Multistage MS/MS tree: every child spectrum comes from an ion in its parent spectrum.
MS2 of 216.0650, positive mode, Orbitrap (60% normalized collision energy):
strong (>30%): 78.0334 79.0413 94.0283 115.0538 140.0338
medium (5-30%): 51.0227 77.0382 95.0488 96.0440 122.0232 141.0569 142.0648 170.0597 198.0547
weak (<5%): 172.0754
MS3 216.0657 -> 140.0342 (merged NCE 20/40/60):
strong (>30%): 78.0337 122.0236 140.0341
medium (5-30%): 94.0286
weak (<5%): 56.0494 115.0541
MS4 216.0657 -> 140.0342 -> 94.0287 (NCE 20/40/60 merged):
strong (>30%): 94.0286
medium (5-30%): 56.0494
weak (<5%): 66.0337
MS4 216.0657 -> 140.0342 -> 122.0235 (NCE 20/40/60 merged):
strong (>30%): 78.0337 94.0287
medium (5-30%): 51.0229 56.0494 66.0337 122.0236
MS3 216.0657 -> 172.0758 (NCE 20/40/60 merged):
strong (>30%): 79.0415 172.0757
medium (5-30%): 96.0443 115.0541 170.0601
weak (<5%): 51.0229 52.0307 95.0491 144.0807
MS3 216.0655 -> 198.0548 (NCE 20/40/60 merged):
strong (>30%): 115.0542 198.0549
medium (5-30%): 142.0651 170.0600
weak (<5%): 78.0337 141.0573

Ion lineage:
C12H10NO3+ -(C6H4)-> C6H6NO3+ -(CH2O2)-> C5H4NO+
C12H10NO3+ -(C6H4)-> C6H6NO3+ -(H2O)-> C6H4NO2+
C12H10NO3+ -(CO2)-> C11H10NO+
C12H10NO3+ -(H2O)-> C12H8NO2+
1. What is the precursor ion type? [M+H]+
2. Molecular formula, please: C12H9NO3
3. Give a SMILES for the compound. O=C(O)c1ccncc1Oc1ccccc1
